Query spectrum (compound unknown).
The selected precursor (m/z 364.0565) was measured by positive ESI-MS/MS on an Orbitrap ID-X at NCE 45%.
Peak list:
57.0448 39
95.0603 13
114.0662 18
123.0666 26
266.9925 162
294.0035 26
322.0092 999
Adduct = [M+H]+
Neutral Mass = 363.0495
Precursor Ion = C15H16BrFN5+
Fragments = 322.0092 C12H10BrFN5+
Neutral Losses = C3H6 (propene) to 322.0092
Formula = C15H15BrFN5
Rdbe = 10
Groups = benzene ring; imidazole; aryl fluoride; aryl bromide
Smiles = Cc1nc(-c2cnc(-c3ccc(Br)cc3F)[nH]2)n(C(C)C)n1
